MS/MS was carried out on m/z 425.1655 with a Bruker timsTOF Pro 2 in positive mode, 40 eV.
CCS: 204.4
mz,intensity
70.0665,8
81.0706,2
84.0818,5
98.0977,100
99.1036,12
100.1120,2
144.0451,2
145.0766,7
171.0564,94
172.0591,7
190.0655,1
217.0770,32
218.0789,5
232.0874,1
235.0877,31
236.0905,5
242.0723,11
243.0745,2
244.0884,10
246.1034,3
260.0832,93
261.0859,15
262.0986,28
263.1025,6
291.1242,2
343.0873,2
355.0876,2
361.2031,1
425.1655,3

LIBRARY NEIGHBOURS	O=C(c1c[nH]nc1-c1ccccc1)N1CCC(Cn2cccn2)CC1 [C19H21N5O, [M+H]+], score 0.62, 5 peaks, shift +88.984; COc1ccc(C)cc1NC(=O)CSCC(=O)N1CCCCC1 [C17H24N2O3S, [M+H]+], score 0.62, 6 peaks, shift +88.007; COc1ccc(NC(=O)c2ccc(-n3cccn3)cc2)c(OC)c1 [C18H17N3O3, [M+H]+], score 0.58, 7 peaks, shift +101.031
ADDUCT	[M+H]+
FORMULA	C22H24N4O3S
FRAGMENTS	260.0832 C16H10N3O+; 171.0564 C10H7N2O+; 98.0977 C6H12N+
SMILES	O=C(Nc1cccc(S(=O)(=O)N2CCCCCC2)c1)c1cnn(-c2ccccc2)c1
